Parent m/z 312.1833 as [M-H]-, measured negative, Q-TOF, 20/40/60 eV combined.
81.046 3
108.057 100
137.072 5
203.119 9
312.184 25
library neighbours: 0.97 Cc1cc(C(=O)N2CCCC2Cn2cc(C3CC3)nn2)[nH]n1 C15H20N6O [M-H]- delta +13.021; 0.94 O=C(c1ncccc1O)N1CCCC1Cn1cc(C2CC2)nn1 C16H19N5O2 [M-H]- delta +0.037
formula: C17H23N5O
smiles: Cc1cc(C)c(C(=O)N2CCCC2Cn2cc(C3CC3)nn2)[nH]1
